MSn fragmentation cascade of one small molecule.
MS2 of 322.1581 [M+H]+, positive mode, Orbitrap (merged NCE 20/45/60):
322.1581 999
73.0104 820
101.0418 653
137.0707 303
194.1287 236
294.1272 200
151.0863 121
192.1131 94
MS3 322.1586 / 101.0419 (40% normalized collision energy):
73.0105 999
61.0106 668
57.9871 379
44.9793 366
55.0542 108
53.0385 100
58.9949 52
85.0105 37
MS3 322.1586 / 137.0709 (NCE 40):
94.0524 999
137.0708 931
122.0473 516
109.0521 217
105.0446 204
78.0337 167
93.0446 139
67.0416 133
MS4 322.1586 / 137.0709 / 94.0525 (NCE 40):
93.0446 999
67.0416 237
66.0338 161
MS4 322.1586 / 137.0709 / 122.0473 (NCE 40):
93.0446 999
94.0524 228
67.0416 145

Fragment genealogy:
C16H24N3O2S+, minus C11H15N3O2 gives C5H9S+
C16H24N3O2S+, minus C9H15NOS gives C7H9N2O+, minus C2H3O gives C5H6N2+
C16H24N3O2S+, minus C9H15NOS gives C7H9N2O+, minus CH3 gives C6H6N2O+
FORMULA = C16H23N3O2S
SMILES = COc1cncc(N2CCN(C(=O)C3(SC)CCC3)CC2)c1
